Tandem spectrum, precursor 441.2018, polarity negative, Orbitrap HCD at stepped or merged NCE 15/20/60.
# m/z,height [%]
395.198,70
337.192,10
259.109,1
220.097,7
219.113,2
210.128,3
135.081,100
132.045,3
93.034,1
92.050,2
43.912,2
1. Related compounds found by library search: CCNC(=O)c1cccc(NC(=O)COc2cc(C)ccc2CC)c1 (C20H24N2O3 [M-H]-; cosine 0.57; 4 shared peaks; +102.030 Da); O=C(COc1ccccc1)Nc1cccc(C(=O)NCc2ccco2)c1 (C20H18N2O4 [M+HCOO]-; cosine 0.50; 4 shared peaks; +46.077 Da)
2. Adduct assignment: [M+HCOO]-
3. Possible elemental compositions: C22H31F2O2P (+1.6 ppm), C23H28N2O4 (-3.3 ppm), C26H30ClF (+4.0 ppm), C19H38ClO2PS (+4.4 ppm), C23H34ClFS (-4.5 ppm); 37 CHNOPSFCl formulas within 5 ppm
4. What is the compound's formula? C23H28N2O4
5. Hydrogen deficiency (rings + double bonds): 11
6. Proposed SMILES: CC(C)c1ccccc1OCC(=O)Nc1ccc(C(=O)NCC2CCCO2)cc1
